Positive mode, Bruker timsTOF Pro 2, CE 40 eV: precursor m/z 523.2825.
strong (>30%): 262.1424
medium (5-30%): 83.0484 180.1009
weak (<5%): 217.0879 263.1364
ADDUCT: [2M+H]+
FORMULA: C15H19NO3
PRECURSOR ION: C30H39N2O6+
FRAGMENTS: 262.1424 C15H20NO3+; 180.1009 C10H14NO2+; 83.0484 C5H7O+
GROUPS: ester; amide; benzene ring
SMILES: CC1CC1C(=O)Oc1cc(C(=O)N(C)C)ccc1C
